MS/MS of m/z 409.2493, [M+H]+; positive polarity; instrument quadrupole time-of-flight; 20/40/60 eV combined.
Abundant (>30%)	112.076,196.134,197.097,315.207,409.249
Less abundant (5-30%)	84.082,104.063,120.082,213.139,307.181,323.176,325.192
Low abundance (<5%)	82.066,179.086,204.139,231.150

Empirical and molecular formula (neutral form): C25H32N2O3. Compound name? 1-(2,2-dimethylpropanoyl)-N-{[4-(phenoxymethyl)phenyl]methyl}piperidine-4-carboxamide. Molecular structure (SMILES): CC(C)(C)C(=O)N1CCC(C(=O)NCc2ccc(COc3ccccc3)cc2)CC1.
